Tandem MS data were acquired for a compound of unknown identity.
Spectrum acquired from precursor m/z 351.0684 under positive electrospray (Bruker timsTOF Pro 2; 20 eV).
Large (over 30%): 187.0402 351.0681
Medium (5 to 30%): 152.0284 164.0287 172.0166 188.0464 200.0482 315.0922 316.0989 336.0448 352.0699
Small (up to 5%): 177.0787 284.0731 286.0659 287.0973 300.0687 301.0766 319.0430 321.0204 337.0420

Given [M+H]+, one obtains M = 351.0684 - 1.0073 = 350.0611 Da.
Taking C15H15ClN4O2S from the 132 candidates at 10 ppm (+2.0 ppm error, RDBE 10).
Fragment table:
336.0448 C14H13ClN4O2S+, loss of a methyl radical (CH3)
321.0204 C13H10ClN4O2S+, loss of C2H6
319.0430 C14H12ClN4OS+, loss of methanol (CH4O)
316.0989 C15H16N4O2S+, loss of a chlorine radical (Cl)
315.0922 C15H15N4O2S+, loss of hydrogen chloride (ClH)
172.0166 C7H7ClNO2+, loss of C8H9N3S
152.0284 C6H6N3S+, loss of C9H10ClNO2
Here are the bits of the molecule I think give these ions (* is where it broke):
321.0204 *Oc1cc(NCc2nc(-c3cccs3)n[nH]2)c(O*)cc1Cl
316.0989 *c1cc(OC)c(NCc2nc(-c3cccs3)n[nH]2)cc1OC
315.0922 *c1cc(OC)c(NCc2nc(-c3cccs3)n[nH]2)cc1OC
152.0284 *c1nc(-c2cccs2)n[nH]1
Formula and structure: C15H15ClN4O2S; COc1cc(NCc2nc(-c3cccs3)n[nH]2)c(OC)cc1Cl
